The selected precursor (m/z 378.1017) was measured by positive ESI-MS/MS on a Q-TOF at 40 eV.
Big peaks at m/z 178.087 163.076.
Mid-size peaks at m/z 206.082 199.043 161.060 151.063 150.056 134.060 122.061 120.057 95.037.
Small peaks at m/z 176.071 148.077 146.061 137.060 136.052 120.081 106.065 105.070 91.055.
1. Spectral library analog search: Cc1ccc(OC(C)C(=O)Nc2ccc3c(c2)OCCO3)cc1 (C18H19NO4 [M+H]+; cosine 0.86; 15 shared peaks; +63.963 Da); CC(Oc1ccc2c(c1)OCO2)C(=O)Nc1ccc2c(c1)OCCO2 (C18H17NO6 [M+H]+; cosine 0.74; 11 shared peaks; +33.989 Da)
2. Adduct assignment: [M+H]+
3. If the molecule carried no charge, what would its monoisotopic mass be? 377.0933
4. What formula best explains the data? C18H19NO6S
5. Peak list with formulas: 206.082 C11H12NO3+, 178.087 C10H12NO2+, 161.060 C10H9O2+, 151.063 C8H9NO2+, 150.056 C8H8NO2+
6. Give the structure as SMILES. CC(Oc1ccc(S(C)(=O)=O)cc1)C(=O)Nc1ccc2c(c1)OCCO2
